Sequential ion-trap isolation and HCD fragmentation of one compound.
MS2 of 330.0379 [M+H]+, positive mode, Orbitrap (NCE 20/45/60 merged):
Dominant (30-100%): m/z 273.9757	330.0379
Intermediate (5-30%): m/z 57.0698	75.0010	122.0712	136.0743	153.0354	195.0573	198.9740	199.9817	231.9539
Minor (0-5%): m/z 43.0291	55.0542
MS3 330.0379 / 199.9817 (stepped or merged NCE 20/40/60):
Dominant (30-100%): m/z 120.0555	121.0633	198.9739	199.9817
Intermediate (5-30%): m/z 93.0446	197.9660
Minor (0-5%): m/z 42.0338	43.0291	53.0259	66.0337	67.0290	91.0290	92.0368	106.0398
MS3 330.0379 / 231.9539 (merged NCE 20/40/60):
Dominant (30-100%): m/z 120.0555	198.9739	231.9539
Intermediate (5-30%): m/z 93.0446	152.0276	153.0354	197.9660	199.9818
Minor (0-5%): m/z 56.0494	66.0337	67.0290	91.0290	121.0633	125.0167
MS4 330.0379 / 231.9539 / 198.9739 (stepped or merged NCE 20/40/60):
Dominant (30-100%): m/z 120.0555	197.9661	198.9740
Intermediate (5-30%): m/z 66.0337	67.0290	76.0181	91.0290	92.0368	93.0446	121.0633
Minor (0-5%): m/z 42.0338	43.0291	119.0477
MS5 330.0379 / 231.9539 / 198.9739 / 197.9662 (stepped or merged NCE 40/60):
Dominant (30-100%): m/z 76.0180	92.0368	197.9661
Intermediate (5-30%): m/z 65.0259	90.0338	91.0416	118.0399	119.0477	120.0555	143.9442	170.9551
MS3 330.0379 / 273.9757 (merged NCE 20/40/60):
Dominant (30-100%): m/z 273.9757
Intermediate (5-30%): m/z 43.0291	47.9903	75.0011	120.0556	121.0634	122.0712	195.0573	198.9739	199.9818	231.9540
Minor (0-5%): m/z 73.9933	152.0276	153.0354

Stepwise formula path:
C11H17BrN5S+, minus C4H8 gives C7H9BrN5S+
1. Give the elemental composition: C11H16BrN5S
2. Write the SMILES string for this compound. Cc1c(Br)c(-c2nnc(NCC(C)C)s2)nn1C
